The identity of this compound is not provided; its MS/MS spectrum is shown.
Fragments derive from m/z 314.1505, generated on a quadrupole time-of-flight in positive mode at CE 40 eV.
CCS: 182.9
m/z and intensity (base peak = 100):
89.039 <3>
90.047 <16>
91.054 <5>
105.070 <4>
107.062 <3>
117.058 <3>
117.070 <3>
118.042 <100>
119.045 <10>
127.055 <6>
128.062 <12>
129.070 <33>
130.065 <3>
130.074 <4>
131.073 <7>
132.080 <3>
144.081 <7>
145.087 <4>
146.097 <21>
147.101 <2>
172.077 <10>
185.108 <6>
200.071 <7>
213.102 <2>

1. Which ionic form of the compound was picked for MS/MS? [M+H]+
2. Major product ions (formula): 200.071 C12H10NO2+, 172.077 C11H10NO+, 146.097 C10H12N+, 144.081 C10H10N+, 90.047 C7H6+
3. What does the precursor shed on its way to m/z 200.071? C5H10N2O
4. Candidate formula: C17H19N3O3
5. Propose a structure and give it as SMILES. Cc1cc(C)n(Cc2ccc(C(=O)NC3(C(=O)O)CC3)cc2)n1
